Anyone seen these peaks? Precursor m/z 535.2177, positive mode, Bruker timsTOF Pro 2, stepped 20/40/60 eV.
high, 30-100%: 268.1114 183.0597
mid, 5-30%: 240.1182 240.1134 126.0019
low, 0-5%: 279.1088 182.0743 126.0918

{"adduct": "[2M+H]+", "neutral_mass": "267.1041", "precursor_ion": "C24H35N6O4S2+", "formula": "C12H17N3O2S", "rdbe": "6", "smiles": "CCC1C(=O)N(C)CCN1C(=O)c1cc(C)sn1"}
